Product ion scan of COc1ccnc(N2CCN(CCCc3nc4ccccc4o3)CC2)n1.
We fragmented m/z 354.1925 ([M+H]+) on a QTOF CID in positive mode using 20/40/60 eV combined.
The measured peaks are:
95.061 3 C5H7N2+
109.040 4 C5H5N2O+
124.088 2 C6H10N3+
132.045 8 C8H6NO+
152.083 57 C7H10N3O+
160.077 66 C10H10NO+
178.098 9 C9H12N3O+
180.114 2 C9H14N3O+
203.119 4 C12H15N2O+
354.193 100 C19H24N5O2+
Collision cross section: 186.8
